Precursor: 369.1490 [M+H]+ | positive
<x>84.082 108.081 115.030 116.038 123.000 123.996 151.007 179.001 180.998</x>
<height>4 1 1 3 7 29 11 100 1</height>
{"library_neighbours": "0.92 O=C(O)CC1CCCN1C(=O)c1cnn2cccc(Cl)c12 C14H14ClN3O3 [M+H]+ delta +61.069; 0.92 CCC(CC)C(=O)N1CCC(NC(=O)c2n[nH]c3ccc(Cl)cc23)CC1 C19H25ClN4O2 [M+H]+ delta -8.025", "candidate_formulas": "C22H21FO4 (-1.8 ppm), C20H21ClN4O (+3.6 ppm), C9H20F4N6O5 (-3.8 ppm), C16H26ClFO6 (+4.2 ppm); 95 CHNOPSFCl formulas within 10 ppm", "formula": "C20H21ClN4O", "fragments": "179.001 C8H4ClN2O+, 151.007 C7H4ClN2+, 116.038 C7H4N2+, 84.082 C5H10N+", "smiles": "Cc1cccc(NC2CCN(C(=O)c3n[nH]c4ccc(Cl)cc34)CC2)c1", "instrument": "Bruker timsTOF Pro 2", "collision_energy": "60 eV"}
